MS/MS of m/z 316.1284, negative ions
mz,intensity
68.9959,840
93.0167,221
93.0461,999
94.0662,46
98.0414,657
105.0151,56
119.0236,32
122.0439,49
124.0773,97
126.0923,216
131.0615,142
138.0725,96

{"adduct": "[M-H]-", "formula": "C14H18F3N3O2", "fragments": "126.0923 C7H12NO-; 124.0773 C7H10NO-; 122.0439 C4H6F2NO-; 119.0236 C6H3N2O-; 94.0662 C6H8N-; 93.0461 C5H5N2-; 93.0167 C3H3F2O-; 68.9959 CF3-", "groups": "urea; pyridine; morpholine; trifluoromethyl", "smiles": "CC1(C)CN(C(=O)Nc2cccnc2)CC(C)(C(F)(F)F)O1", "instrument": "Bruker timsTOF Pro 2", "collision_energy": "60 eV", "ccs": "169.6"}
